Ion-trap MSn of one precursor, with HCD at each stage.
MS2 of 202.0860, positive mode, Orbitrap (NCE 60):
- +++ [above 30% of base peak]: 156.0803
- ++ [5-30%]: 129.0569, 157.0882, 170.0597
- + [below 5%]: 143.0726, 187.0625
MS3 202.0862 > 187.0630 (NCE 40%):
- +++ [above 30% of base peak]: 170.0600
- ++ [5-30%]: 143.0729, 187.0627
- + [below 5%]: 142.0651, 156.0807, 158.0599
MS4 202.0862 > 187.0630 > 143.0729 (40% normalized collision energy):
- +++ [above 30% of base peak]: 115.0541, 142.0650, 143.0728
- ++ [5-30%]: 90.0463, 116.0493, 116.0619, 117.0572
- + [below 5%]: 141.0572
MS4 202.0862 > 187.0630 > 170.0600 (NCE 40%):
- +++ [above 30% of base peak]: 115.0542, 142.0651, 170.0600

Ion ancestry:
C12H12NO2+ -(CH3)-> C11H9NO2+ -(CO2)-> C10H9N+
C12H12NO2+ -(CH3)-> C11H9NO2+ -(HO)-> C11H8NO+
Adduct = [M+H]+
Formula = C12H11NO2
Smiles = CC(C(=O)O)c1cnc2ccccc2c1
Name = 2-(quinolin-3-yl)propanoic acid
